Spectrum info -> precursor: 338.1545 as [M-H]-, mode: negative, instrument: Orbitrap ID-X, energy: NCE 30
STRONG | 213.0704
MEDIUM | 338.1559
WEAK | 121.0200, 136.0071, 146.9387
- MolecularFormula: C16H25N3O3S
- Key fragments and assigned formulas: 213.0704 C9H13N2O2S-
- Neutral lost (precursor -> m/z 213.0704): C7H11NO
- How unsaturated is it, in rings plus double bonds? 6
- Please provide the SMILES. CC(C)NS(=O)(=O)c1ccc(NC(=O)NC2CCCCC2)cc1
